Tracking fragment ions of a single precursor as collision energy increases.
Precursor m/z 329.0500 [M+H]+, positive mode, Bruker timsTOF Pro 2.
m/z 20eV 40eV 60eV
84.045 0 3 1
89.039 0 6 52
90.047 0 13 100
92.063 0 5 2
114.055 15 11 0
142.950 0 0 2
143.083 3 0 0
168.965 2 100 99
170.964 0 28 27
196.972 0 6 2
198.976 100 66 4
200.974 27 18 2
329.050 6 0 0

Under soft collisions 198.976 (C8H8BrO+) leads; under hard collisions 90.047 (C7H6+) leads.
Formula: C13H17BrN2O3
Smiles: COc1cc(Br)ccc1CNC(=O)N1CC(CO)C1
Name: N-[(4-bromo-2-methoxyphenyl)methyl]-3-(hydroxymethyl)azetidine-1-carboxamide
